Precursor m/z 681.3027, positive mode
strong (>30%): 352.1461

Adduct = [2M+Na]+
Formula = C18H23N3OS
Rdbe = 9
Instrument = Bruker timsTOF Pro 2
Collision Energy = 20 eV
Ccs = 248.2
